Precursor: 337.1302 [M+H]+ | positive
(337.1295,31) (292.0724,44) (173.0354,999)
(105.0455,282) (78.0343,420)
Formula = C18H16N4O3
Fragments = 292.0724 C16H10N3O3+, 173.0354 C9H5N2O2+
Smiles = CN(C)C(=O)c1cccc(NC(=O)c2cnc3ccccn3c2=O)c1
Name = N-[3-(dimethylcarbamoyl)phenyl]-4-oxo-4H-pyrido[1,2-a]pyrimidine-3-carboxamide
Instrument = Bruker timsTOF Pro 2
Collision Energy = 20/40/60 eV combined
Ccs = 182.7
